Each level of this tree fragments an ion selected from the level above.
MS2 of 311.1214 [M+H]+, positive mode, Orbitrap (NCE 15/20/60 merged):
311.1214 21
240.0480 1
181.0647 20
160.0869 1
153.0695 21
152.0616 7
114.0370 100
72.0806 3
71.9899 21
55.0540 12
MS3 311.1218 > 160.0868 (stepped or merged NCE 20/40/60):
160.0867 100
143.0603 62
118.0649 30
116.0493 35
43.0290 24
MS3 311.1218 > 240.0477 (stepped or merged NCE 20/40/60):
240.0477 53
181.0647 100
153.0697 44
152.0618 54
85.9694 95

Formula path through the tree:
C18H19N2OS+ -(C4H9N)-> C14H10NOS+
- Elemental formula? C18H18N2OS
- Annotated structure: O=C(NC(=S)N1CCCC1)c1ccc(-c2ccccc2)cc1
- Can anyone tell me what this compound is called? N-(pyrrolidin-1-ylcarbonothioyl)biphenyl-4-carboxamide
